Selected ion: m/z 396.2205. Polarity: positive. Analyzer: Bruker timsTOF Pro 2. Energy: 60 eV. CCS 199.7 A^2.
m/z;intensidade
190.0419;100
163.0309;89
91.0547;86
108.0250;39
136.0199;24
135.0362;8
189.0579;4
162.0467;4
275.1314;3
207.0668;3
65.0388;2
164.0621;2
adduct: [M+H]+
formula: C22H26FN5O
smiles: CC(C)C(CN(C)Cc1ccccc1)NC(=O)c1ccc(-n2cncn2)c(F)c1
